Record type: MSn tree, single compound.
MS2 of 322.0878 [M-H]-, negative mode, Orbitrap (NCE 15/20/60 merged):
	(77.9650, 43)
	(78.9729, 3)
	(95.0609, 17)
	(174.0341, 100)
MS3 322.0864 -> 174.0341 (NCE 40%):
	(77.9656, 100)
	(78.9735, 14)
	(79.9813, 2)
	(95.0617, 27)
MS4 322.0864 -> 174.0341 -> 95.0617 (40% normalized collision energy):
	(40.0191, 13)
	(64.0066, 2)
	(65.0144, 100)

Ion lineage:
C14H16N3O4S- -(C9H8O2)-> C5H8N3O2S- -(HNO2S)-> C5H7N2-
Formula: C14H17N3O4S
Smiles: Cc1c(S(=O)(=O)NCC(C(=O)O)c2ccccc2)cnn1C
